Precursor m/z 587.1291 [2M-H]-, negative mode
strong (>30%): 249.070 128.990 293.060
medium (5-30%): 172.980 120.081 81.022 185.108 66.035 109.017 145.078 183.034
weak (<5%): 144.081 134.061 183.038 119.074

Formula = C13H14N2O4S
Rdbe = 8
Smiles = Cc1cccc(NS(=O)(=O)c2c[nH]c(C(=O)O)c2)c1C
Instrument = Bruker timsTOF Pro 2
Collision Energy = 60 eV
Ccs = 229.5
